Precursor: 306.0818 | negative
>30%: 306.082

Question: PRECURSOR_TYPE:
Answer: [M-H]-
Question: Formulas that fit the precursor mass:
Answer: C16H13N5S (-0.3 ppm), C17H19Cl2N (-1.2 ppm), C13H14FN5OS (-4.0 ppm), C15H17NO4S (+4.1 ppm), C11H17NO9 (-4.1 ppm); 24 CHNOPSFCl formulas within 5 ppm
Question: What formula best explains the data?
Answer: C16H13N5S
Question: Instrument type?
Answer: Orbitrap ID-X
Question: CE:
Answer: NCE 20
